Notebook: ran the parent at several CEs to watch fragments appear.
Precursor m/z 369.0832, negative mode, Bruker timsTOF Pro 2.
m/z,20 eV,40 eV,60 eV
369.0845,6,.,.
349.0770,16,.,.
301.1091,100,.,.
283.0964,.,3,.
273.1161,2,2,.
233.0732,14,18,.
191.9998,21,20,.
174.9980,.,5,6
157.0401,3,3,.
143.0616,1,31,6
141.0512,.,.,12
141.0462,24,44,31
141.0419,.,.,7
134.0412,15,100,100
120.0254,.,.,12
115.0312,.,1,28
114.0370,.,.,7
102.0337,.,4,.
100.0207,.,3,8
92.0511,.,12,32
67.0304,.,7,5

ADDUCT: [M-H]-
FRAGMENTS: 349.0770 C18H13N4O2S-; 191.9998 C8H4N2O2S-; 143.0616 C9H7N2-; 141.0462 C9H5N2-; 134.0412 C8H5FN-; 120.0254 C7H3FN-
FORMULA: C18H15FN4O2S
SMILES: N#Cc1ccc(CS(=O)(=O)NCc2ccccc2-n2ccnc2)c(F)c1
